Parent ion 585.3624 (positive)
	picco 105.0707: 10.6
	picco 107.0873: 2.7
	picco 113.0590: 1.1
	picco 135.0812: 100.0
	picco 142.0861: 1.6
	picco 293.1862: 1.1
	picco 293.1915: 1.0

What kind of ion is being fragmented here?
[2M+H]+
What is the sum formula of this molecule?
C16H24N2O3
Which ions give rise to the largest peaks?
135.0812 C9H11O+; 105.0707 C8H9+
Best-matching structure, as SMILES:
COc1cc(C)ccc1CNC(=O)C1(CN)CCOCC1
Instrument:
Bruker timsTOF Pro 2
Energy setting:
60 eV
Collision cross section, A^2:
245.1
